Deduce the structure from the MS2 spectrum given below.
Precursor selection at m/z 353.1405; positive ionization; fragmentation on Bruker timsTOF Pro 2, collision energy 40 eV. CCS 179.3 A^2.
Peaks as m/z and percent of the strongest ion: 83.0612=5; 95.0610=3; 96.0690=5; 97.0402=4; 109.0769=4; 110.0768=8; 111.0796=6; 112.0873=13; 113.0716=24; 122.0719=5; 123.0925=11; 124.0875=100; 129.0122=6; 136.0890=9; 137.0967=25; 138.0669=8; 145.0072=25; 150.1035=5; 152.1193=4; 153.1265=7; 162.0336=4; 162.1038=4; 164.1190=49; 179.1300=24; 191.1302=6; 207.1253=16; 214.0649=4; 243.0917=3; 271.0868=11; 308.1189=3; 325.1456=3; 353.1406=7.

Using [M+H]+, the arithmetic 353.1405 - 1.0073 gives 352.1332 Da for M.
Candidate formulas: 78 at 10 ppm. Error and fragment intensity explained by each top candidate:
C12H25N4O4PS -0.5 ppm, 95%
C11H21FN6O4S +0.9 ppm, 95%
C14H20N6O3S +4.2 ppm, 95%
Candidate C14H20N6O3S preferred (+4.2 ppm, RDBE 8); candidates such as C12H25N4O4PS achieve the same coverage only with more heteroatom kinds.
Product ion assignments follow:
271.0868 C10H15N4O3S+, loss of C4H6N2
207.1253 C10H15N4O+, loss of C4H6N2O2S
179.1300 C9H15N4+, loss of C5H6N2O3S
164.1190 C9H14N3+, loss of C5H7N3O3S
145.0072 C4H5N2O2S+, loss of C10H16N4O
124.0875 C6H10N3+, loss of C8H11N3O3S
123.0925 C7H11N2+, loss of C7H10N4O3S
113.0716 C5H9N2O+, loss of C9H12N4O2S
112.0873 C5H10N3+, loss of C9H11N3O3S
The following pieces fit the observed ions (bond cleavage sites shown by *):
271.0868 *S(=O)(=O)NC1CCCN(c2cc(C)nn2C)C1=O
207.1253 *NC1CCCN(c2cc(C)nn2C)C1=O
145.0072 *S(=O)(=O)c1ccnn1C
124.0875 *CN(*)c1cc(C)nn1C
Final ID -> Cc1cc(N2CCCC(NS(=O)(=O)c3ccnn3C)C2=O)n(C)n1 | C14H20N6O3S
